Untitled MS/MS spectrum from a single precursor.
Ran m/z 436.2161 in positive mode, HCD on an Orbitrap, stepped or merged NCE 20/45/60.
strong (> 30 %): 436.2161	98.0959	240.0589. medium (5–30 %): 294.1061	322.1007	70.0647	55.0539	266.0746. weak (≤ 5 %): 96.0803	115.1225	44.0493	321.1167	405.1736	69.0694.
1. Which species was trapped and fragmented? [M+H]+
2. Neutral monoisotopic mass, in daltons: 435.2093
3. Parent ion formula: C24H30N5OS+
4. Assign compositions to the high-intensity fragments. 322.1007 C18H16N3OS+, 294.1061 C17H16N3S+, 240.0589 C13H10N3S+, 98.0959 C6H12N+, 70.0647 C4H8N+
5. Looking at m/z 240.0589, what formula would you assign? C13H10N3S+
6. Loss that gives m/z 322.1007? C6H14N2
7. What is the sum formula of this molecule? C24H29N5OS
8. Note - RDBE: 13
9. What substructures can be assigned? amide, tertiary amine, aniline nitrogen, benzene ring, pyridine, piperidine, thiazole
10. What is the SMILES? CN1CCC(NC(=O)C2CCN(c3nc4ccc(-c5ccccc5)nc4s3)CC2)CC1
11. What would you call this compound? N-(1-METHYLPIPERIDIN-4-YL)-1-{5-PHENYL-[1,3]THIAZOLO[5,4-B]PYRIDIN-2-YL}PIPERIDINE-4-CARBOXAMIDE
